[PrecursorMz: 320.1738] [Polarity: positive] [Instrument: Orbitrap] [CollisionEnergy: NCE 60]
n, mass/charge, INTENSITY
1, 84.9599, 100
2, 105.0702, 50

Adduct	[M+Na]+
Neutral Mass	297.1841
Formula	C18H23N3O
Smiles	Cc1ccc(C2CCCCN2C(=O)Cc2ccn(C)n2)cc1
